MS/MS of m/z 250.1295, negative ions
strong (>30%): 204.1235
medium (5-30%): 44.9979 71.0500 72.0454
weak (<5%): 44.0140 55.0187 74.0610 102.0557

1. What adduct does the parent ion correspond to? [M+HCOO]-
2. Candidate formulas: C9H19NO4 (-0.5 ppm)
3. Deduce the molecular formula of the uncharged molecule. C9H19NO4
4. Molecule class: Fatty Acyls / Fatty amides
5. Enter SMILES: O=C(NCCCO)C(O)C(C)(C)CO
6. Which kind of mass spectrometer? Orbitrap ID-X
7. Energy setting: stepped or merged NCE 15/20/60
